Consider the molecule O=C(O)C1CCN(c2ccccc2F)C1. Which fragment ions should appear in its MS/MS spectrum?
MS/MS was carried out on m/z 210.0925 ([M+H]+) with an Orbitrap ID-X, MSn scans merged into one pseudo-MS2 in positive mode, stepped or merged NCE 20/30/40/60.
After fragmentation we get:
164.0871 999 C10H11FN+
122.0400 399 C7H5FN+
210.0928 353 C11H13FNO2+
75.0229 203 C6H3+
162.0714 185 C10H9FN+
192.0820 124 C11H11FNO+
113.0397 124
124.0557 67 C7H7FN+
69.0334 59 C4H5O+
115.0542 43 C9H7+
109.0448 40 C7H6F+
130.0400 33
95.0491 30
74.0150 27 C6H2+
95.0291 26 C6H4F+
